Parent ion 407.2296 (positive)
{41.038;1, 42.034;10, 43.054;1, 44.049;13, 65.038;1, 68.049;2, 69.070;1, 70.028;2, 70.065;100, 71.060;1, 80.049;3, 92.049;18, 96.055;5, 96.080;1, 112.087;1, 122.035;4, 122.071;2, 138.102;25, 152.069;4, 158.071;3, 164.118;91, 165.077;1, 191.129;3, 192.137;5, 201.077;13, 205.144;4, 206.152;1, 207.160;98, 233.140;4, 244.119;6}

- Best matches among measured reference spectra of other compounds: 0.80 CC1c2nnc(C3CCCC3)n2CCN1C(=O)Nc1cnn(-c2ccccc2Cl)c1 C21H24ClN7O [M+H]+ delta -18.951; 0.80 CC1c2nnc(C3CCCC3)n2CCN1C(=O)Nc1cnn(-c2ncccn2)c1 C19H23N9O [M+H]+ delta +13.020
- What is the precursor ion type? [M+H]+
- Exact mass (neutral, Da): 406.2230
- Based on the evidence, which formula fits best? C21H26N8O
- Please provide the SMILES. n1(Cc2ccncc2)ccc(NC(=O)N2CCn3c(C4CCCC4)nnc3C2C)n1
- Instrument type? Orbitrap ID-X
- CE: NCE 60
